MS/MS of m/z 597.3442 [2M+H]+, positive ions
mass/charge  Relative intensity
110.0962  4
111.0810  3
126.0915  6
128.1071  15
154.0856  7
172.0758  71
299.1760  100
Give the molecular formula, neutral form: C18H22N2O2. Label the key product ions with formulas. 299.1760 C18H23N2O2+; 172.0758 C11H10NO+; 128.1071 C7H14NO+. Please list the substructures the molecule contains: amide; benzene ring; indole; piperidine. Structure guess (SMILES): Cc1ccc2[nH]c(C(=O)N3CCCC4OCCC43)cc2c1C. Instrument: Bruker timsTOF Pro 2. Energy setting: 20/40/60 eV combined. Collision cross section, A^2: 238.5.
